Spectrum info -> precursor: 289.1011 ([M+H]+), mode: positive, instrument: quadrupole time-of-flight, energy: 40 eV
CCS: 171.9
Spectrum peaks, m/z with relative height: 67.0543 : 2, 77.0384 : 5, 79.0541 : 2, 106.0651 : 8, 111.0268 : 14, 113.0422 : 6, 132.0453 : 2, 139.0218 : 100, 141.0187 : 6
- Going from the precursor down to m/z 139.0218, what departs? C8H10N2O
- Diagnostic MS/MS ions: 77.0384 = phenyl
- Molecular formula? C15H16N2O2S
- Note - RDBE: 9
- Substructures: amide, benzene ring, thiophene
- SMILES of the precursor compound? Cc1cc(C(=O)Nc2ccc(CC(N)=O)cc2)c(C)s1
- Known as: N-[4-(carbamoylmethyl)phenyl]-2,5-dimethylthiophene-3-carboxamide
